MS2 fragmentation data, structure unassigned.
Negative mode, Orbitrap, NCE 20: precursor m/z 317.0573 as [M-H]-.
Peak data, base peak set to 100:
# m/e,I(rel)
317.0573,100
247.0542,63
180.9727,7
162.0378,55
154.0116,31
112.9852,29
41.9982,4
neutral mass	318.0650
precursor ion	C13H12F3N2O2S-
fragments	247.0542 C12H11N2O2S-, 162.0378 C9H8NS-, 41.9982 CNO-
diagnostic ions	41.9982 = cyanate
formula	C13H13F3N2O2S
rdbe	7
groups	amide, alcohol, thiophene, trifluoromethyl
smiles	Cc1ccc(-c2c[nH]cc2C(=O)NCC(O)C(F)(F)F)s1
